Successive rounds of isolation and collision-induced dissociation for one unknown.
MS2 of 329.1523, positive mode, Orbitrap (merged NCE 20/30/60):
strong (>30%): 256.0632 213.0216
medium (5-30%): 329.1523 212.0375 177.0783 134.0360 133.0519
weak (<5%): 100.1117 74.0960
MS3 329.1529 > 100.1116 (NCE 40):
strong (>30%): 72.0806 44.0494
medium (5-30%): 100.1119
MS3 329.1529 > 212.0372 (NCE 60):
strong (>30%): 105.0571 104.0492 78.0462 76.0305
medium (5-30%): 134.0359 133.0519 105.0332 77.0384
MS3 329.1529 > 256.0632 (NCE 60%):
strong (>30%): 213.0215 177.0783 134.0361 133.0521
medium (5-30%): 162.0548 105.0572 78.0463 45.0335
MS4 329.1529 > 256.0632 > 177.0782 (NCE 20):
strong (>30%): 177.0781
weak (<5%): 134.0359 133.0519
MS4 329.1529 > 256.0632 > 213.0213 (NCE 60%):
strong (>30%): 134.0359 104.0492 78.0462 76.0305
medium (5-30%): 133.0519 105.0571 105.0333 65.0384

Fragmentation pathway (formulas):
C15H25N2O4S+ -(C9H11NO4S)-> C6H14N+
C15H25N2O4S+ -(C6H15NO)-> C9H10NO3S+
C15H25N2O4S+ -(C4H11N)-> C11H14NO4S+ -(CH3O2S)-> C10H11NO2+
C15H25N2O4S+ -(C4H11N)-> C11H14NO4S+ -(C2H5N)-> C9H9O4S+
{"adduct": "[M+H]+", "formula": "C15H24N2O4S", "smiles": "CCN(CC)CCNC(=O)c1cc(S(C)(=O)=O)ccc1OC", "name": "tiapride"}
